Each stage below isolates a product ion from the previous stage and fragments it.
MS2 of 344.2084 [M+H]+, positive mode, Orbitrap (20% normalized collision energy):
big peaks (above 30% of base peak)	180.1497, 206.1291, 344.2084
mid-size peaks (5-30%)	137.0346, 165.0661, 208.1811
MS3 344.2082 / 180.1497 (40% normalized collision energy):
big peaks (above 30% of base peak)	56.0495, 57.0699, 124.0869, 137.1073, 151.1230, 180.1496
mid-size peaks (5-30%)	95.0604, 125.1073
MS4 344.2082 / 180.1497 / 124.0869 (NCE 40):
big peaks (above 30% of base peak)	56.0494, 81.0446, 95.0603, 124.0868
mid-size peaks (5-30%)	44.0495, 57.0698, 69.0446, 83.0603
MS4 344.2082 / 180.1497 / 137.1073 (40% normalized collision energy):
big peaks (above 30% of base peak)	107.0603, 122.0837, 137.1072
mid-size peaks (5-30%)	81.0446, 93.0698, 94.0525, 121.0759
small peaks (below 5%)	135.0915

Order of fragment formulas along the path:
C18H26N5O2+, minus C8H8N2O2 gives C10H18N3+, minus C4H8 gives C6H10N3+
C18H26N5O2+, minus C8H8N2O2 gives C10H18N3+, minus C2H5N gives C8H13N2+
{"formula": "C18H25N5O2", "smiles": "CCOc1ncccc1NC(=O)N1CCn2nc(C(C)(C)C)cc2C1"}
